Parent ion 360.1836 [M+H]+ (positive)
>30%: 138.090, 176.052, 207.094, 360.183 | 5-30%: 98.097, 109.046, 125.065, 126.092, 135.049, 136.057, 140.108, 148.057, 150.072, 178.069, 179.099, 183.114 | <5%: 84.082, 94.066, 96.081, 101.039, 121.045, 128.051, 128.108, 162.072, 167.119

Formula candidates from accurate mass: C18H22FN5O2 (+1.6 ppm), C15H28F3NO3S (+5.9 ppm), C13H31ClN3O4P (+6.3 ppm); 52 CHNOPSFCl formulas within 10 ppm. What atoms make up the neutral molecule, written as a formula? C18H22FN5O2. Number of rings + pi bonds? 10. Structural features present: amide, tertiary amine, benzene ring, morpholine, aryl fluoride. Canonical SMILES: n1nn(-c2ccc(F)cc2C)cc1C(=O)NCC1CN(C2CC2)CCO1. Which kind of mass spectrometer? Bruker timsTOF Pro 2. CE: 20/40/60 eV combined. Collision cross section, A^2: 196.6.
